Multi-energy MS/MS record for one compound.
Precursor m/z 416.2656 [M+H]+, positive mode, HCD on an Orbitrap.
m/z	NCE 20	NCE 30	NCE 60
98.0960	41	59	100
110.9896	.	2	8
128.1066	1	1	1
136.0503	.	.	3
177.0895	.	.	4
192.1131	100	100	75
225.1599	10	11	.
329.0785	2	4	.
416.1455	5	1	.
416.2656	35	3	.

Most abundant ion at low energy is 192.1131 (C10H14N3O+); at high energy it is 98.0960 (C6H12N+).
What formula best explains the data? C22H33N5O3
What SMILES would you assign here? C1COCCC1NC(=O)N1CCC(COc2ccc3nc(C(C)(C)C)cn3n2)CC1
